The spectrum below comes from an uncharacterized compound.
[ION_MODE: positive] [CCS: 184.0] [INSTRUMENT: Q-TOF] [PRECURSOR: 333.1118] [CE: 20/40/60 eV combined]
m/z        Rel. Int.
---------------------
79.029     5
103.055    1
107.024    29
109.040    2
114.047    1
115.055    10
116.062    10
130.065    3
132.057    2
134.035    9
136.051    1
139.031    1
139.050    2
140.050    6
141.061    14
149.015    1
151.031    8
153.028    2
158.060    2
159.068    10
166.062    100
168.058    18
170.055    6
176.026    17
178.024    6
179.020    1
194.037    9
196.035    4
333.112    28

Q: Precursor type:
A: [M+H]+
Q: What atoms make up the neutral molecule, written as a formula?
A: C16H17ClN4O2
Q: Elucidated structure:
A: c1(NC(=O)N2CCc3cc(Cl)ccc3C2)cc(COC)ncn1
Q: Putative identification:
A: 6-chloro-N-[6-(methoxymethyl)pyrimidin-4-yl]-1,2,3,4-tetrahydroisoquinoline-2-carboxamide
